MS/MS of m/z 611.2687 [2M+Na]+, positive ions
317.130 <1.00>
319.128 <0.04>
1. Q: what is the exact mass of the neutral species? 294.1402
2. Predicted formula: C15H22N2O2S
3. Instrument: Bruker timsTOF Pro 2
4. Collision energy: 40 eV
5. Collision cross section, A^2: 228.3
